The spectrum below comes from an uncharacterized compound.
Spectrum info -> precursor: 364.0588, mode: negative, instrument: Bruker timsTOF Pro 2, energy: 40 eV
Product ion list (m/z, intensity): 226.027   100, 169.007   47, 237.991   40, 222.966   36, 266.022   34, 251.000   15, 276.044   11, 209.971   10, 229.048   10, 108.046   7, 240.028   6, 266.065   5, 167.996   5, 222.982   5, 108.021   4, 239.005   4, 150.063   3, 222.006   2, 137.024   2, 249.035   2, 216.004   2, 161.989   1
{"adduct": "[M-H]-", "formula": "C17H16ClNO6", "smiles": "Cc1oc(CN(C)C(=O)c2cc(Cl)c3c(c2)OCCO3)cc1C(=O)O"}
